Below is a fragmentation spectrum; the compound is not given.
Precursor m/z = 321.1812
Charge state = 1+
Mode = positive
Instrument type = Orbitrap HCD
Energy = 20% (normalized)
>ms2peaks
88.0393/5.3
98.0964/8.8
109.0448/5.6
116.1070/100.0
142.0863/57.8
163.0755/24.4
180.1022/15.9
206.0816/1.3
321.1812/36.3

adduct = [M+H]+
formula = C17H24N2O4
smiles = O=C(NCCc1ccc2c(c1)OCCO2)N1CCCC(CO)C1
